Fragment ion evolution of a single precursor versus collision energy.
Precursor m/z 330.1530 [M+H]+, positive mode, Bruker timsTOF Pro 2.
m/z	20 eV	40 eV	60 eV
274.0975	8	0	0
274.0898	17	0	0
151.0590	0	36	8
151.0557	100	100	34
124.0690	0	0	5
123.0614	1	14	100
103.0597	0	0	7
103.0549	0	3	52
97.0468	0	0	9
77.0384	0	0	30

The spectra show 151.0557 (C9H8FO+) as the strongest signal at low energy, with 123.0614 (C8H8F+) taking its place at high energy.
What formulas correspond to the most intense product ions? 151.0557 C9H8FO+; 123.0614 C8H8F+; 77.0384 C6H5+
Q: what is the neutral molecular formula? C16H24FNO3S
Write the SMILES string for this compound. S(C)(=O)(=O)CCN(C(=O)c1cc(C)c(F)c(C)c1)C(C)(C)C
Compound: N-tert-butyl-4-fluoro-N-(2-methanesulfonylethyl)-3,5-dimethylbenzamide
